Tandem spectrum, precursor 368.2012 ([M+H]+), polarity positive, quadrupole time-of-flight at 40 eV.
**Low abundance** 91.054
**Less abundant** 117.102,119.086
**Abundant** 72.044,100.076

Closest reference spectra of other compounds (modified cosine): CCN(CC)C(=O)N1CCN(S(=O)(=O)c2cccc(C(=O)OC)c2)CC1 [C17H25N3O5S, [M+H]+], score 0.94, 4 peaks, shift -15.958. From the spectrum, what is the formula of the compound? C18H29N3O3S. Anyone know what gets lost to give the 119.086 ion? C9H19N3O3S. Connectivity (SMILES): CCN(CC)C(=O)N1CCN(S(=O)(=O)c2c(C)cc(C)cc2C)CC1.
